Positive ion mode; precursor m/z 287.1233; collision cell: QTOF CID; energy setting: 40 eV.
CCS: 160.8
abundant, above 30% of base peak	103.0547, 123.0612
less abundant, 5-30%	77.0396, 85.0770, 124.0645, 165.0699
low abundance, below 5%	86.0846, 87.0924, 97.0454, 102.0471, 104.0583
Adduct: [M+H]+
Neutral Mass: 286.1151
Precursor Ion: C13H20FN2O2S+
Fragments: 123.0612 C8H8F+, 103.0547 C8H7+, 87.0924 C4H11N2+, 86.0846 C4H10N2+, 85.0770 C4H9N2+
Formula: C13H19FN2O2S
Rdbe: 5
Groups: tertiary amine; sulfonamide; benzene ring; piperazine; aryl fluoride
Smiles: CC(c1ccc(F)cc1)N1CCN(S(C)(=O)=O)CC1
Name: 1-[1-(4-fluorophenyl)ethyl]-4-methanesulfonylpiperazine
